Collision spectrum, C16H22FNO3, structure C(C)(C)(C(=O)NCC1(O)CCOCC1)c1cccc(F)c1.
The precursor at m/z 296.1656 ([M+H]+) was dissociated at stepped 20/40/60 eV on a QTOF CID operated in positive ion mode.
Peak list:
MZ: [79.0541,83.0292,96.0811,97.0650,109.0450,137.0766,182.0979,248.1447,260.1450,278.1558]
ab: [0.03,0.05,0.04,0.34,1.00,0.99,0.10,0.15,0.04,0.63]
CCS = 168.9
